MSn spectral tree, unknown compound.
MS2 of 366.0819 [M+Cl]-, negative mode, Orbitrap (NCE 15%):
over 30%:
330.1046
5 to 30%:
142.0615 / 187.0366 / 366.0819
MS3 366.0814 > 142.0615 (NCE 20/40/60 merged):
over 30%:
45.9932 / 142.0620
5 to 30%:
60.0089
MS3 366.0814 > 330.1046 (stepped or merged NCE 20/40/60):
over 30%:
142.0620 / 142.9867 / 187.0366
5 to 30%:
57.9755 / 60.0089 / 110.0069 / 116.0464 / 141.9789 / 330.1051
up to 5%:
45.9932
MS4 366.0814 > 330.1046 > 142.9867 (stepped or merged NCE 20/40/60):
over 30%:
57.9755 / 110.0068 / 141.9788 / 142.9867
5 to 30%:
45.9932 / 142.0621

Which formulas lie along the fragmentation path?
C12H21ClN5O2S2- -(C7H13ClN2S2)-> C5H8N3O2-
C12H21ClN5O2S2- -(ClH)-> C12H20N5O2S2- -(C7H15N4O2)-> C5H5NS2-
What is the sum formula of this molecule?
C12H21N5O2S2
Which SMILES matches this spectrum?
CNC(=C[N+](=O)[O-])NCCSCc1csc(CN(C)C)n1
Library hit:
Axid Ar
